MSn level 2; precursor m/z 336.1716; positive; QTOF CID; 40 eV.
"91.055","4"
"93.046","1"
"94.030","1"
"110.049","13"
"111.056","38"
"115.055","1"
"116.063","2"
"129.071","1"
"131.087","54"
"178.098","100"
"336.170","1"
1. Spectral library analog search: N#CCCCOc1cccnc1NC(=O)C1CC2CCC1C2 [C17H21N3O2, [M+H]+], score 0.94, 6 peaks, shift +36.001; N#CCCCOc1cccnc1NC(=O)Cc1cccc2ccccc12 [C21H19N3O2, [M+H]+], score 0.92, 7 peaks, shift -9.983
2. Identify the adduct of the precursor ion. [M+H]+
3. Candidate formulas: C11H23FN7O2P (+2.5 ppm), C20H21N3O2 (+2.8 ppm), C16H27ClFNO3 (-6.0 ppm); 36 CHNOPSFCl formulas within 10 ppm
4. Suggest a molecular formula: C20H21N3O2
5. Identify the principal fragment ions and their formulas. 178.098 C9H12N3O+; 131.087 C10H11+; 111.056 C5H7N2O+
6. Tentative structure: N(C(=O)Cc1ccc2c(c1)CCC2)c1ncccc1OCCCC#N
